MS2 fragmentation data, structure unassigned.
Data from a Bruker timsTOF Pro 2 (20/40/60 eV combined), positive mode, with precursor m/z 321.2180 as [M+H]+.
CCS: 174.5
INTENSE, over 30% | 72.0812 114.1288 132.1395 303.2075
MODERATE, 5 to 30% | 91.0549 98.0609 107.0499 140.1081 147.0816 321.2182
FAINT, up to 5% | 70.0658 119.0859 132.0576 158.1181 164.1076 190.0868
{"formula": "C18H28N2O3", "smiles": "CC(C)N(CC(C)(C)O)C(=O)NCC1CCOc2ccccc21"}
